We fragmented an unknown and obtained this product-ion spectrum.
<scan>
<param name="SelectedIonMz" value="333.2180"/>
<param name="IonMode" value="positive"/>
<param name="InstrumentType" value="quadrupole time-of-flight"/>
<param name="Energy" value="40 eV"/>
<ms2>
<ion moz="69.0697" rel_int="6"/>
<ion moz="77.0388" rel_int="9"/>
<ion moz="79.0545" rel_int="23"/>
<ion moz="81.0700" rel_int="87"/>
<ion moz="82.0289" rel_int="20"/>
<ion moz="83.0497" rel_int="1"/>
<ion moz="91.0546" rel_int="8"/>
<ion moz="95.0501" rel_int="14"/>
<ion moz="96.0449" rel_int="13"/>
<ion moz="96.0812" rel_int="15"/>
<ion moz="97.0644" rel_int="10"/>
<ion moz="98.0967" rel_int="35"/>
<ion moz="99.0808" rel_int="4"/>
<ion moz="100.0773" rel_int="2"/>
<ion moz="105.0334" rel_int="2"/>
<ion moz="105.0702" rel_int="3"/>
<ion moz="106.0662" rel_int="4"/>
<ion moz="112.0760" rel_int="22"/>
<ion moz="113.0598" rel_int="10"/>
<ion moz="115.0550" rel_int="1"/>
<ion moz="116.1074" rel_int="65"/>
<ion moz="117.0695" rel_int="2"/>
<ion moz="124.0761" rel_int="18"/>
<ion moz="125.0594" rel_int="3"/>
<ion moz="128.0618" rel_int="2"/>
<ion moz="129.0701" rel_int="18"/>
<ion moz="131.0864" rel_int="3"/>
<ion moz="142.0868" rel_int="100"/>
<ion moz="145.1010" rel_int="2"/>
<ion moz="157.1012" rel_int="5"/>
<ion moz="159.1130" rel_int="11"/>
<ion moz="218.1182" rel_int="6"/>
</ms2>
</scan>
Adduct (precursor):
[M+H]+
Provide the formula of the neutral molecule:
C19H28N2O3
List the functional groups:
alcohol, urea, benzene ring, pyrrolidine
Report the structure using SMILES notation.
CC1CN(C(=O)NCC2(c3ccccc3)CCOCC2)CC1CO
